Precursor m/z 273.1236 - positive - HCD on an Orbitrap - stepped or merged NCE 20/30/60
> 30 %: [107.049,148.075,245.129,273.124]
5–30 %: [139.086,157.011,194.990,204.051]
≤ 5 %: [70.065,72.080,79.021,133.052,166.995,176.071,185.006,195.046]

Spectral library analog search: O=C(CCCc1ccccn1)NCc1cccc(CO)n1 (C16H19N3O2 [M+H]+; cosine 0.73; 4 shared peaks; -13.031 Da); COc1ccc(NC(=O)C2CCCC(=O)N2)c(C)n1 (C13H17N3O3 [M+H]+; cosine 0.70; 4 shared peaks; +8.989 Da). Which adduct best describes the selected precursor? [M+H]+. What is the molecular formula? C15H16N2O3. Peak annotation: 245.129 C14H17N2O2+; 148.075 C9H10NO+; 107.049 C7H7O+. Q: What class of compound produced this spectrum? Carboxylic acids and derivatives / Amino acids, peptides, and analogues. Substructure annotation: lactam, phenol, benzene ring, piperazine, pyrrolidine. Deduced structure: CN1C(=O)C2CCCN2C(=O)C1=Cc1ccc(O)cc1.
